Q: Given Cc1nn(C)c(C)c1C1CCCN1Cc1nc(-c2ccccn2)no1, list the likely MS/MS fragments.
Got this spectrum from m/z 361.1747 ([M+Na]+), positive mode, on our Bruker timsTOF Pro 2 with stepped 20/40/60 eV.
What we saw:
S [over 30%] at m/z 123.092 [C7H11N2+], 163.123 [C10H15N2+], 361.178 [C18H22N6NaO+].
M [5 to 30%] at m/z 93.072, 148.100 [C9H12N2+], 163.114, 192.152 [C11H18N3+].
